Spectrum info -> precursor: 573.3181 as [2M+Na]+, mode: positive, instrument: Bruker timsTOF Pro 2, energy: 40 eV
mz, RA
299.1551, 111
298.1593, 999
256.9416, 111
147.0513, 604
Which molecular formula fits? C15H21N3O2.
